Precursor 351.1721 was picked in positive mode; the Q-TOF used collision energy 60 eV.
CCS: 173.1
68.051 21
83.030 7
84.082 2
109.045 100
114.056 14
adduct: [M+H]+
candidate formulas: C13H26F4N2O2S (-0.8 ppm), C18H23FN2O4 (+1.8 ppm), C15H28Cl2N4O (+2.3 ppm); 55 CHNOPSFCl formulas within 10 ppm
formula: C18H23FN2O4
precursor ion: C18H24FN2O4+
smiles: O=C(O)C1CCC(C(=O)N2CCC(OCc3ccc(F)cc3)CC2)N1
name: (2S,5R)-5-{4-[(4-fluorophenyl)methoxy]piperidine-1-carbonyl}pyrrolidine-2-carboxylic acid
